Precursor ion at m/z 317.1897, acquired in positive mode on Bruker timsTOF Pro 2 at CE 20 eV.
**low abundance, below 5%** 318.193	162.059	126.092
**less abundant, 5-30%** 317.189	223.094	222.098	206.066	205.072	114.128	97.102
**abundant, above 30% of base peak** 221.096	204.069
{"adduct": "[M+H]+", "formula": "C15H28N2O3S", "smiles": "CC1CCC(NS(=O)(=O)CC(=O)N2CCCC(C)C2)CC1"}
